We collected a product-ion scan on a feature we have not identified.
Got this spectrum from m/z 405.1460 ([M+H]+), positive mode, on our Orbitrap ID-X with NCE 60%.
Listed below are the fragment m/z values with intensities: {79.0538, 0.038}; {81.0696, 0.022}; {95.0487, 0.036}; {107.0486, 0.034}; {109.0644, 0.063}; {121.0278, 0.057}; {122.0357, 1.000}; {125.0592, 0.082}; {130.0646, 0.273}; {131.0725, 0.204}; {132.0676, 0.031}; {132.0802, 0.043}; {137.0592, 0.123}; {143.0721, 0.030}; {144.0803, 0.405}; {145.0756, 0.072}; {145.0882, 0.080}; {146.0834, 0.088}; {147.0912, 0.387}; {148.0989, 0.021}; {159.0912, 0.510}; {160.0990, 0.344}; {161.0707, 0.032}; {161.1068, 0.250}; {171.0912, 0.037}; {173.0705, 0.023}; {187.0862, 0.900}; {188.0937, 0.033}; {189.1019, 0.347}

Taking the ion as [M+H]+, the neutral mass is 405.1460 - 1.0073 = 404.1387 Da.
Taking C20H24N2O5S from the 80 candidates at 5 ppm (-4.6 ppm error, RDBE 10).
Interpreting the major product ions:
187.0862 C11H11N2O+, loss of C9H14O4S
159.0912 C10H11N2+, loss of C10H14O5S
147.0912 C9H11N2+, loss of C11H14O5S
144.0803 C10H10N+, loss of C10H15NO5S
122.0357 C7H6O2+, loss of C13H19N2O3S
Possible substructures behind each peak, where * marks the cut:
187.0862 *CC(=O)Nc1ccc2c(c1)CCCN2*
147.0912 *Nc1ccc2c(c1)CCCN2*
122.0357 *Oc1ccccc1OC
These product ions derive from CCS(=O)(=O)N1CCCc2cc(NC(=O)COc3ccccc3OC)ccc21, molecular formula C20H24N2O5S.
